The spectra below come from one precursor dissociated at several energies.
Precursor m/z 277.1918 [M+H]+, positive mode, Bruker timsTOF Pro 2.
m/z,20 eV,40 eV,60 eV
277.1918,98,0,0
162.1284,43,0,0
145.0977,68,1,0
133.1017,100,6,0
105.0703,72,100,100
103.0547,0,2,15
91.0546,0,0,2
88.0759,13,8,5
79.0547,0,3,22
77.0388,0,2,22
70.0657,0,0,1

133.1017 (C10H13+) rules the low-energy spectrum, and 105.0703 (C8H9+) rules the high-energy one.
FRAGMENTS	162.1284 C11H16N+; 145.0977 C6H13N2O2+; 133.1017 C10H13+; 105.0703 C8H9+; 103.0547 C8H7+; 88.0759 C4H10NO+; 79.0547 C6H7+; 77.0388 C6H5+
FORMULA	C16H24N2O2
SMILES	Cc1ccccc1CC(C)NCC(=O)N1CCOCC1
